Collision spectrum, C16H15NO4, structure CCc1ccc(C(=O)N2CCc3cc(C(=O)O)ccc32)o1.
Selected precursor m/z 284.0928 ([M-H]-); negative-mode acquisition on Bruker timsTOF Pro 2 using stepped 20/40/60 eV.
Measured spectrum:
# tall, >30%
240.103 [C15H14NO2-]; 284.093 [C16H14NO4-]
# medium, 5-30%
116.050 [C8H6N-]; 118.066 [C8H8N-]; 121.029 [C7H5O2-]
